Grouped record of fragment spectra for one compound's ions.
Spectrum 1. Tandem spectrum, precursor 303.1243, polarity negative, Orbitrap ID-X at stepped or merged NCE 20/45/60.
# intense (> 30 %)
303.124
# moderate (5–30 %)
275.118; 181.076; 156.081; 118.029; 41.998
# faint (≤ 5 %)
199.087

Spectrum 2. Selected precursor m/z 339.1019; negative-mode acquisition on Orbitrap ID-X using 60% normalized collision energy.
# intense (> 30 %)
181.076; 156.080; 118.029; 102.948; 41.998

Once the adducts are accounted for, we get 304.1316 from 303.1243 as [M-H]-, 304.1325 from 339.1019 as [M+Cl]-.
Formula: C18H16N4O
Fragments: from the [M+Cl]- precursor, 41.998 CNO-
Name: 2,6-dimethyl-N'-(3-pyridinylmethylene)-3-quinolinecarbohydrazide
Smiles: Cc1ccc2nc(C)c(C(=O)NN=Cc3cccnc3)cc2c1
